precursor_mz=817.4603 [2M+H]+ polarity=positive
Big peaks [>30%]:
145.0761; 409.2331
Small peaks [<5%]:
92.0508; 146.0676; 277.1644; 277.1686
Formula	C22H28N6O2
Fragments	145.0761 C9H9N2+
Smiles	Cc1ccc2ncc(CN3CCCC(n4ncc(N5CCC(O)C5)cc4=O)C3)n2c1
Instrument	Bruker timsTOF Pro 2
Collision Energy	20/40/60 eV combined
Ccs	277.3
